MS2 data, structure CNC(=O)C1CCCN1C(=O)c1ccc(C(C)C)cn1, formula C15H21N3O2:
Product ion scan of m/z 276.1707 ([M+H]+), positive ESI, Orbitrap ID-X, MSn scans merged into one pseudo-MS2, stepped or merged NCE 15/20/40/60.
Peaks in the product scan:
```
(91.0541 12) "C7H7+"
(93.0697 29)
(95.0490 7) "C6H7O+"
(122.0599 14)
(138.0912 95)
(166.0862 32)
(217.1335 100) "C13H17N2O+"
(245.1284 55) "C14H17N2O2+"
```
